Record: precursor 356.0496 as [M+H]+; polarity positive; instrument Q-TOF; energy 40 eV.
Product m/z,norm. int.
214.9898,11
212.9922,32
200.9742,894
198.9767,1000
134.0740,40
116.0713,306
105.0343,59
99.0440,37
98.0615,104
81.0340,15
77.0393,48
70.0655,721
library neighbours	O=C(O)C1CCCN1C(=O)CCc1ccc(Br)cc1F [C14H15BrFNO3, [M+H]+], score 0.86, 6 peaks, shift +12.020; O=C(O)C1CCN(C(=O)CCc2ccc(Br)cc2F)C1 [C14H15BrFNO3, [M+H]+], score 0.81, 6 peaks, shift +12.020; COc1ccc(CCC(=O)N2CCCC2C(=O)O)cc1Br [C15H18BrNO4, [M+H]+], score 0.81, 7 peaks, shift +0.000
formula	C15H18BrNO4
fragments	198.9767 C8H8BrO+; 116.0713 C5H10NO2+; 105.0343 C7H5O+; 98.0615 C5H8NO+; 70.0655 C4H8N+
diagnostic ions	77.0393 = phenyl
name	1-[3-(3-bromo-4-methoxyphenyl)propanamido]cyclobutane-1-carboxylic acid
smiles	COc1ccc(CCC(=O)NC2(C(=O)O)CCC2)cc1Br
